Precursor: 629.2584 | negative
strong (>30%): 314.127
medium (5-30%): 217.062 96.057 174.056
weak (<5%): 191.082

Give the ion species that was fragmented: [2M-H]-. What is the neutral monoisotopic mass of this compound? 315.1331. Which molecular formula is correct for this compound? C15H17N5O3. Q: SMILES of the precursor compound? CC(NC(=O)NCc1cc[nH]n1)c1ccc2c(c1)NC(=O)CO2. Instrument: Bruker timsTOF Pro 2. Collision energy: 20/40/60 eV combined. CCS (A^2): 229.5.
